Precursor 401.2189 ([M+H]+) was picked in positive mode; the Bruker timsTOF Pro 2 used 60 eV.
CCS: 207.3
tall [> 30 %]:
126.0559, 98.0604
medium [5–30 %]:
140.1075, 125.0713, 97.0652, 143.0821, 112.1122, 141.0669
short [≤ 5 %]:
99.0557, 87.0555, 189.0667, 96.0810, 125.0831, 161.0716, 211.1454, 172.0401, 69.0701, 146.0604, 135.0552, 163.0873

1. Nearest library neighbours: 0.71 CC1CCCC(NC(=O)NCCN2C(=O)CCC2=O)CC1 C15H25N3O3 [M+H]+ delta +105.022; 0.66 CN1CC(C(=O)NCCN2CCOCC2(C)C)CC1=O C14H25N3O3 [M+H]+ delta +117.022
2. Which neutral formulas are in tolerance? C21H28N4O4 (+1.4 ppm), C17H36O8S (-3.7 ppm), C16H34F2N4OS2 (-6.5 ppm); 81 CHNOPSFCl formulas within 10 ppm
3. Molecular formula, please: C21H28N4O4
4. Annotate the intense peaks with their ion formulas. 140.1075 C8H14NO+, 126.0559 C6H8NO2+, 98.0604 C5H8NO+
5. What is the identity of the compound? 4-{3-[3-(4-ethoxyphenyl)-1,2,4-oxadiazol-5-yl]propanoyl}-3-(2-methylpropyl)piperazin-2-one
6. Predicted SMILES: CCOc1ccc(-c2noc(CCC(=O)N3CCNC(=O)C3CC(C)C)n2)cc1
